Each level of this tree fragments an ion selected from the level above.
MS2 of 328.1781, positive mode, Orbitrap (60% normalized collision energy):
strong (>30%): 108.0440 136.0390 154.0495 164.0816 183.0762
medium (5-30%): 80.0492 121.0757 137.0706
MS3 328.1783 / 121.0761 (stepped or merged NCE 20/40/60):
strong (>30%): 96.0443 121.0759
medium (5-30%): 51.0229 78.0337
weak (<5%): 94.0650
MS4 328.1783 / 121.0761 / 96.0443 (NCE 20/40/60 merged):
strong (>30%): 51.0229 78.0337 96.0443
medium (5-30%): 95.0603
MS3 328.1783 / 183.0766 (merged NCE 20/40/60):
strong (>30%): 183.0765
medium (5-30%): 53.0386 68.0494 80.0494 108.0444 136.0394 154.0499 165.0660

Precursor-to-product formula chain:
C17H22N5O2+, minus C10H13N3O2 gives C7H9N2+
Adduct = [M+H]+
Formula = C17H21N5O2
Smiles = Cc1nn(C)c(=O)c(C(=O)N2CCN(c3ccccn3)CC2)c1C
